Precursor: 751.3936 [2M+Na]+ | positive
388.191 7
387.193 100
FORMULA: C20H24N6O
INSTRUMENT: Bruker timsTOF Pro 2
COLLISION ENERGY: 40 eV
CCS: 261.4
